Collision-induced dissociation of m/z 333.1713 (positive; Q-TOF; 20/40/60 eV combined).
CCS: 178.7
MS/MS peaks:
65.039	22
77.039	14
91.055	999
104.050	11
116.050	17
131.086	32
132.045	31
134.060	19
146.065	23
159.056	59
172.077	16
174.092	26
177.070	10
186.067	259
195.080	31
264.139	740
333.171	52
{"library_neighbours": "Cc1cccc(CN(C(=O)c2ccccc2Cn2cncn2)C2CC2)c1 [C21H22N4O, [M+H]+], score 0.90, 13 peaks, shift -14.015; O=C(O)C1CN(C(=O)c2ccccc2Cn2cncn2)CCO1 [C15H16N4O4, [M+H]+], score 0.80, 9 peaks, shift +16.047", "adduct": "[M+H]+", "neutral_mass": "332.1637", "candidate_formulas": "C20H20N4O (+0.9 ppm), C15H26FN2O3P (-7.5 ppm), C17H30ClO2P (-9.5 ppm), C12H21FN6O4 (+9.6 ppm); 41 CHNOPSFCl formulas within 10 ppm", "formula": "C20H20N4O", "precursor_ion": "C20H21N4O+", "fragments": "264.139 C18H18NO+; 195.080 C14H11O+; 186.067 C10H8N3O+; 132.045 C8H6NO+; 131.086 C10H11+; 91.055 C7H7+", "smiles": "O=C(c1ccccc1Cn1cncn1)N(Cc1ccccc1)C1CC1"}
